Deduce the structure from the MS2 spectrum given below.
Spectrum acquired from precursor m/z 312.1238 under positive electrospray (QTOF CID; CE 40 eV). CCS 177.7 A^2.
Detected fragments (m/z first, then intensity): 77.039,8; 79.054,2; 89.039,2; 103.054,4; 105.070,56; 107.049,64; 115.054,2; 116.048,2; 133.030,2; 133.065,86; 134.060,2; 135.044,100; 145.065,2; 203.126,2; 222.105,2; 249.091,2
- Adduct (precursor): [M+H]+
- Precursor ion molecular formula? C18H18NO4+
- Formula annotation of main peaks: 135.044 C8H7O2+, 133.065 C9H9O+, 107.049 C7H7O+
- Looking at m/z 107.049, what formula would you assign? C7H7O+
- Marker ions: 77.039 = phenyl
- Formula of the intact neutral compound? C18H17NO4
- Degrees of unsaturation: 11
- Output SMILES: O=C(O)c1ccc(CNC(=O)C2CCOc3ccccc32)cc1
